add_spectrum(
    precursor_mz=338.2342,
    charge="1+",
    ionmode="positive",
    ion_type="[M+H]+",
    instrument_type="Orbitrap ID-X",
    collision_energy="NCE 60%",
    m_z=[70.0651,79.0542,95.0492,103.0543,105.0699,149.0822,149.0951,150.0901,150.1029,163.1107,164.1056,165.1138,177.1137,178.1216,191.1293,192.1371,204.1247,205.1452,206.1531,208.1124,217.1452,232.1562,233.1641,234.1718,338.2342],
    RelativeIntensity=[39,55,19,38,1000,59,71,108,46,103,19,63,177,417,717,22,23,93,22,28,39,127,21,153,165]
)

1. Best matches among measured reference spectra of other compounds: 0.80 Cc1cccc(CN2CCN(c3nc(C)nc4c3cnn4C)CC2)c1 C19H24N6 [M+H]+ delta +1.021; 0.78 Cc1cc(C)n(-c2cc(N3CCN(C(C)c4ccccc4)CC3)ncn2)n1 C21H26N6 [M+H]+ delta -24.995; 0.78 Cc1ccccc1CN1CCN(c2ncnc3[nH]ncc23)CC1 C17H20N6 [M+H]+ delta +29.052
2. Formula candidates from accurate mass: C20H27N5 (+0.8 ppm), C17H36FNS2 (-1.2 ppm), C12H31N7O2S (+2.8 ppm); 7 CHNOPSFCl formulas within 5 ppm
3. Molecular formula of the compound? C20H27N5
4. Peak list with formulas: 234.1718 C12H20N5+; 232.1562 C12H18N5+; 205.1452 C11H17N4+; 191.1293 C10H15N4+; 178.1216 C9H14N4+; 177.1137 C9H13N4+; 150.0901 C7H10N4+; 105.0699 C8H9+
5. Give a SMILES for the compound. CC(c1ccccc1)N1CCN(c2cc(N3CCCC3)ncn2)CC1
